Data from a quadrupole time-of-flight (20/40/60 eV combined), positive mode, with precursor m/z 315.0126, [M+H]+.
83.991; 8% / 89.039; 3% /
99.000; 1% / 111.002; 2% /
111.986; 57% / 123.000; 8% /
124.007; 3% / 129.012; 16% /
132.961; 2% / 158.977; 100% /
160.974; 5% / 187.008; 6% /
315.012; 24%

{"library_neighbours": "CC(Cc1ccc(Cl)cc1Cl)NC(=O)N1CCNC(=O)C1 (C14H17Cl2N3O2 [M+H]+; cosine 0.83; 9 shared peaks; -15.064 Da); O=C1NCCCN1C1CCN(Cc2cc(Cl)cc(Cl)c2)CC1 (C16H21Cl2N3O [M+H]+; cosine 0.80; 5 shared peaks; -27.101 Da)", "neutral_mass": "314.0047", "formula": "C13H12Cl2N2OS", "groups": "amide; benzene ring; thiazole; aryl chloride", "smiles": "CC(CNC(=O)c1cscn1)c1c(Cl)cccc1Cl"}
